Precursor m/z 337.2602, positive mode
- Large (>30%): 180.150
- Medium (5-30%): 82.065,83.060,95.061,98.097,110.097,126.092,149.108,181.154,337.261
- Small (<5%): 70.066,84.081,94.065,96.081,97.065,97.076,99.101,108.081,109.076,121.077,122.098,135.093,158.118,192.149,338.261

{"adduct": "[M+H]+", "formula": "C18H32N4O2", "name": "[(4-methoxyoxan-4-yl)methyl]({[(2R,3S)-1-methyl-2-(1-methyl-1H-imidazol-5-yl)piperidin-3-yl]methyl})amine", "smiles": "COC1(CNCC2CCCN(C)C2c2cncn2C)CCOCC1", "instrument": "Bruker timsTOF Pro 2", "collision_energy": "stepped 20/40/60 eV", "ccs": "179.0"}
